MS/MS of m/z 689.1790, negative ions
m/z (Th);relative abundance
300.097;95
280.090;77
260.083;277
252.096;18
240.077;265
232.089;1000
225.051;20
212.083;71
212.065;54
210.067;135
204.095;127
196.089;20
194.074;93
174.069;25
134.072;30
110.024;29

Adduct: [2M-H]-. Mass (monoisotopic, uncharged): 345.0936. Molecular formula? C14H14F3N3O4. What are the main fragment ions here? 212.083 C12H10N3O-; 210.067 C12H8N3O-; 194.074 C9H9FN3O-. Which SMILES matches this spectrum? c1oc(C(=O)NC(c2c(C)nn(C)c2C)C(F)(F)F)cc1C(=O)O. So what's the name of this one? 5-{[2,2,2-trifluoro-1-(1,3,5-trimethyl-1H-pyrazol-4-yl)ethyl]carbamoyl}furan-3-carboxylic acid. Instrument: Bruker timsTOF Pro 2. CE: 60 eV. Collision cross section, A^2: 260.5.
